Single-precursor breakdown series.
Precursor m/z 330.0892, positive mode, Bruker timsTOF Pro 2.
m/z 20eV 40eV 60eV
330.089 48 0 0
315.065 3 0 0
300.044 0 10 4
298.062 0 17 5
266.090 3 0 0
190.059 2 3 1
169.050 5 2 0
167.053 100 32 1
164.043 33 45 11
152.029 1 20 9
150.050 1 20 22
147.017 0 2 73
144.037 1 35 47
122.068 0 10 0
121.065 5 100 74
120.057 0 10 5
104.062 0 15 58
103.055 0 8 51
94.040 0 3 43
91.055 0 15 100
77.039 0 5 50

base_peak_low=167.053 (C9H11OS+); base_peak_high=91.055 (C7H7+)
Adduct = [M+H]+
Formula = C14H14F3N3OS
Smiles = CC(Nc1nccc(C(F)(F)F)n1)c1ccc(S(C)=O)cc1
